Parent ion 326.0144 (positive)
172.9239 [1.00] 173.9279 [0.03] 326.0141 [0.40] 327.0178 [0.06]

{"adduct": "[M+H]+", "formula": "C12H12BrN3O3", "fragments": "172.9239 C5H2BrO2+", "smiles": "Cc1noc(C2CCN(C(=O)c3ccoc3Br)C2)n1", "instrument": "Bruker timsTOF Pro 2", "collision_energy": "20 eV", "ccs": "159.4"}
